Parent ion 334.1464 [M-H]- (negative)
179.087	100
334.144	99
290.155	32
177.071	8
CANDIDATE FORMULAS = C18H22FNO4 (+1.2 ppm), C14H21N7OS (+2.5 ppm), C16H19F2N5O (-6.2 ppm), C9H21F4N7S (+6.4 ppm); 41 CHNOPSFCl formulas within 10 ppm
FORMULA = C18H22FNO4
SMILES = O=C(O)C1CCCN(C(=O)C2(c3cccc(F)c3)CCOCC2)C1
INSTRUMENT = Bruker timsTOF Pro 2
COLLISION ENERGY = stepped 20/40/60 eV
CCS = 186.5
